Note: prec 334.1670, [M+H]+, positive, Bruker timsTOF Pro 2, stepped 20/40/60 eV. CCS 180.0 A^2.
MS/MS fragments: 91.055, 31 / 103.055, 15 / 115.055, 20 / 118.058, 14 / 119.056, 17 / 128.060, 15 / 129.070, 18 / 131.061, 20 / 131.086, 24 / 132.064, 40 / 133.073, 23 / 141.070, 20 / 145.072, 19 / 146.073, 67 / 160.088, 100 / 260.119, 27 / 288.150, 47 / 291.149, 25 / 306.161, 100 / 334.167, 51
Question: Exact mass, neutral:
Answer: 333.1590
Question: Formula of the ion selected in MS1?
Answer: C19H20N5O+
Question: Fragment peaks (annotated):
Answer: 141.070 C11H9+; 131.086 C10H11+; 91.055 C7H7+
Question: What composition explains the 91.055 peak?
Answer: C7H7+
Question: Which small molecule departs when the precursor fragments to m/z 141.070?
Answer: C8H11N5O
Question: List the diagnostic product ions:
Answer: 91.055 = benzyl/tropylium
Question: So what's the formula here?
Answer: C19H19N5O
Question: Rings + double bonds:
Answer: 13
Question: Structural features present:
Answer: benzene ring; pyrrolidine
Question: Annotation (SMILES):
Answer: Cc1ccc(-n2nnnc2N2CCC3(C2)OCc2ccccc23)cc1
